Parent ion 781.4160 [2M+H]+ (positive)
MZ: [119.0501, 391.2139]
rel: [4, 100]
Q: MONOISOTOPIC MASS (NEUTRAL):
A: 390.2056
Q: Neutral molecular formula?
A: C23H26N4O2
Q: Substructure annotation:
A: amide; nitrile; benzene ring; pyridine; piperidine
Q: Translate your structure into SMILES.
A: Cc1cccc(C(=O)N2CCC(C3OCCC3Nc3ccc(C#N)cn3)CC2)c1
Q: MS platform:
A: Bruker timsTOF Pro 2
Q: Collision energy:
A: 40 eV
Q: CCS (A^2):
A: 275.7
